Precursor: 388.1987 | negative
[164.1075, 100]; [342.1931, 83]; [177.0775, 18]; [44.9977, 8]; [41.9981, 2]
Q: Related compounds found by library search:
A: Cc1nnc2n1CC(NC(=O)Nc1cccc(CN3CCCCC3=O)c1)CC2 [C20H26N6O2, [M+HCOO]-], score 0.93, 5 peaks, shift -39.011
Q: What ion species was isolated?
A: [M+HCOO]-
Q: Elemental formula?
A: C18H25N5O2
Q: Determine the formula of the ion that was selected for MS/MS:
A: C19H26N5O4-
Q: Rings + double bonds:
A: 9
Q: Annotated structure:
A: Cc1nc2n(n1)CC(NC(=O)Nc1cccc(OCC(C)C)c1)CC2
Q: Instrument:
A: Orbitrap ID-X
Q: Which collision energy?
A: 20% (normalized)
